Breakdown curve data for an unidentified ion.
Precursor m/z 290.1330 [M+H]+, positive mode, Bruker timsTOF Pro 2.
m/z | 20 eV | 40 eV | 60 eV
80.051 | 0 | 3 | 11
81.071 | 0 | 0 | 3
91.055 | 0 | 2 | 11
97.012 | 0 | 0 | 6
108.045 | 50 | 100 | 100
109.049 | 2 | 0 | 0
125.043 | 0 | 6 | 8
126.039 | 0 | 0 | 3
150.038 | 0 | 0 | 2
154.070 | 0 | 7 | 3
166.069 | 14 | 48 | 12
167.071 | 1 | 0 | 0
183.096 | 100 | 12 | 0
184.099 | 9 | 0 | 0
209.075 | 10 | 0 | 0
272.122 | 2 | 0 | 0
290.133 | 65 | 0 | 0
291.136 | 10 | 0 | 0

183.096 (C9H15N2S+) dominates at low energy and 108.045 (C6H6NO+) at high energy.
1. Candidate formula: C15H19N3OS
2. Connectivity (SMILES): Cc1nc2c(s1)CCCC2CNC(=O)c1cc[nH]c1C
